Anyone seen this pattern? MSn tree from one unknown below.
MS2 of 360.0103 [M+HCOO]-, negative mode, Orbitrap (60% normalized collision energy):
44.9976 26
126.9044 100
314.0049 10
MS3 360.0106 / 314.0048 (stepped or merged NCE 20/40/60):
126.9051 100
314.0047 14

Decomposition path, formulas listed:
C13H15INO3-, minus CH2O2 gives C12H13INO-
- What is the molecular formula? C12H14INO
- Putative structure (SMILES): O=C(Nc1ccc(I)cc1)C1CCCC1
